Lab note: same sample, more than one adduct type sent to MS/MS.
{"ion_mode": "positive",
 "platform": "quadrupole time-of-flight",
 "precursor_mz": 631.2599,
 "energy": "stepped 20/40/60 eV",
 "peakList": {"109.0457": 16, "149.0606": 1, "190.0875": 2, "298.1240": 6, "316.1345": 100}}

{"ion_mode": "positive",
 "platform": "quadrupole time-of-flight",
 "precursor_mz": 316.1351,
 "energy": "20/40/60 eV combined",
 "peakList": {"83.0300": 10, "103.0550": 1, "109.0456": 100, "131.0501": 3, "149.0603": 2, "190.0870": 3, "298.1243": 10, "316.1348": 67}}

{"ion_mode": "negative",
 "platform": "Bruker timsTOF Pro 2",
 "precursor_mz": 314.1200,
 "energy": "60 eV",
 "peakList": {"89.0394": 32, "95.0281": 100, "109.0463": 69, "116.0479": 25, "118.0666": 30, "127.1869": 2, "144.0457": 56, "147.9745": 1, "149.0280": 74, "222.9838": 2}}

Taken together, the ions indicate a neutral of 315.1263 from 631.2599 as [2M+H]+; 315.1278 from 316.1351 as [M+H]+; 315.1273 from 314.1200 as [M-H]-.
formula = C18H18FNO3
fragments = from the [2M+H]+ precursor, 316.1345 C18H19FNO3+, 298.1240 C18H17FNO2+
name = 4-(2-{[(2-fluorophenyl)methyl](methyl)carbamoyl}ethyl)benzoic acid
smiles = N(C)(Cc1ccccc1F)C(=O)CCc1ccc(C(=O)O)cc1
